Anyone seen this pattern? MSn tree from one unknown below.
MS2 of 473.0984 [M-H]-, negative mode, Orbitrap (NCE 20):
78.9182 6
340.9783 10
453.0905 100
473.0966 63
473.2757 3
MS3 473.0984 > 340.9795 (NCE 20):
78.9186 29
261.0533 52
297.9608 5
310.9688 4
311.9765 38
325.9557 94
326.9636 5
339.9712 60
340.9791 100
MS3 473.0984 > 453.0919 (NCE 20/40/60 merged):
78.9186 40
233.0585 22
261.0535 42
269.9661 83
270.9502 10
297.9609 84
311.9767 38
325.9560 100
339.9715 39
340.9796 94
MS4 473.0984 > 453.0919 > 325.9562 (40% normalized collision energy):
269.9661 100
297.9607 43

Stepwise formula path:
C22H23BrFN4O2- -(C7H15FN)-> C15H8BrN3O2-
C22H23BrFN4O2- -(FH)-> C22H22BrN4O2- -(C8H17N)-> C14H5BrN3O2-
Formula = C22H24BrFN4O2
Name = Vandetanib
Smiles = COc1cc2c(Nc3ccc(Br)cc3F)ncnc2cc1OCC1CCN(C)CC1
